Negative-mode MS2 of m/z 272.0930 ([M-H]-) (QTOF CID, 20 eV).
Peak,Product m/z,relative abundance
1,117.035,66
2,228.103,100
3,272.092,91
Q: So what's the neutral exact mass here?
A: 273.1001
Q: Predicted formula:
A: C15H15NO4
Q: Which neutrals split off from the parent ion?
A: CO2 (carbon dioxide) to 228.103
Q: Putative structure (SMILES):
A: O=C(O)C1CCCN(C(=O)c2coc3ccccc23)C1
Q: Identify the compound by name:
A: 1-(1-benzofuran-3-carbonyl)piperidine-3-carboxylic acid
